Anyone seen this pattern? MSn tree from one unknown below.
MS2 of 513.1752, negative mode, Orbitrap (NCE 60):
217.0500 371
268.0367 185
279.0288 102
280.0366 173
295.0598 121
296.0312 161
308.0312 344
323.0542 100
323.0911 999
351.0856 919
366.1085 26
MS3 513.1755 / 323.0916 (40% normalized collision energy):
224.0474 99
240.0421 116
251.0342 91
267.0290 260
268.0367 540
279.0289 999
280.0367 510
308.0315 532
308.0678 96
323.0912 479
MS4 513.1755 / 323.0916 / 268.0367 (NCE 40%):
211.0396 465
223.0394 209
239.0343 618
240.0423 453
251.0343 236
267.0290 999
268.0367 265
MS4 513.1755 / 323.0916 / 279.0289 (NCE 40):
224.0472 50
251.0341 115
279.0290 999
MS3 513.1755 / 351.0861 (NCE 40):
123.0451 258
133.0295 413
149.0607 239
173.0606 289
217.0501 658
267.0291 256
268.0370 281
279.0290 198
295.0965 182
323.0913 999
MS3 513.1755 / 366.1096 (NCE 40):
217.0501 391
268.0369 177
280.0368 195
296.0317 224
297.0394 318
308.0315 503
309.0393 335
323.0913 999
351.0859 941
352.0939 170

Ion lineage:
C27H29O10-, minus C8H14O5 gives C19H15O5-, minus C4H7 gives C15H8O5-
C27H29O10-, minus C8H14O5 gives C19H15O5-, minus C3H8 gives C16H7O5-
C27H29O10-, minus C7H14O4 gives C20H15O6-
C27H29O10-, minus C6H11O4 gives C21H18O6-
adduct	[M-H]-
formula	C27H30O10
np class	Shikimates and Phenylpropanoids > Flavonoids > Flavonols
smiles	O1C(C)C(O)C(O)C(O)C1Oc1c(-c2ccc(OC)cc2)oc2c(CC=C(C)C)c(O)cc(O)c2c1=O
name	Baohuoside I
